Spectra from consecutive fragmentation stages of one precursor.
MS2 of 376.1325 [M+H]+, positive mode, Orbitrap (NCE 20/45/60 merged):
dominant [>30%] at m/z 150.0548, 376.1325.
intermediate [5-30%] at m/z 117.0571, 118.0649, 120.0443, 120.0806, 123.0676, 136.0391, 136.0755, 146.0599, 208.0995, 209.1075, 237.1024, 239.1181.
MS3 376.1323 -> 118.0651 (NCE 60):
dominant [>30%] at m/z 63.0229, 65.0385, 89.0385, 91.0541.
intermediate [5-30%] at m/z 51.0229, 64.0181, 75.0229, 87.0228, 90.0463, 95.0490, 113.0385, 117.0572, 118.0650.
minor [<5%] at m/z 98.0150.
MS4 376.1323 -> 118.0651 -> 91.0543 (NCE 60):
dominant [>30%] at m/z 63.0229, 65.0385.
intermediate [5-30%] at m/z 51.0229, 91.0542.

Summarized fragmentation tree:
C18H22N3O4S+ -(C10H14N2O4S)-> C8H8N+ -(CHN)-> C7H7+
FORMULA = C18H21N3O4S
SMILES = CCNS(=O)(=O)c1ccc2c(c1)N(C(=O)Cc1ccc(OC)cn1)CC2
NAME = N-ethyl-1-[2-(5-methoxypyridin-2-yl)acetyl]-2,3-dihydro-1H-indole-6-sulfonamide
